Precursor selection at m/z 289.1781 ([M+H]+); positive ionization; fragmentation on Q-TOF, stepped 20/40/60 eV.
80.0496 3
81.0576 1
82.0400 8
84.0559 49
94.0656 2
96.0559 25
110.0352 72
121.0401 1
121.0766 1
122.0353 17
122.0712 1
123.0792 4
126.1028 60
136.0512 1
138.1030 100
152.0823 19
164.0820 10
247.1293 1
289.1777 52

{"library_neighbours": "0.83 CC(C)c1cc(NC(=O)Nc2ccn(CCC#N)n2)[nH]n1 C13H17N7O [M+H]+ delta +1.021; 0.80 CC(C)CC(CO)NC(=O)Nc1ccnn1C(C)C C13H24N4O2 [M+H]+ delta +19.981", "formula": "C14H20N6O", "fragments": "138.1030 C7H12N3+, 126.1028 C6H12N3+, 110.0352 C4H4N3O+", "groups": "urea; pyrazole", "smiles": "CC1CC1c1cc(NC(=O)Nc2ccn(C(C)C)n2)[nH]n1", "name": "1-[3-(2-methylcyclopropyl)-1H-pyrazol-5-yl]-3-[1-(propan-2-yl)-1H-pyrazol-3-yl]urea"}
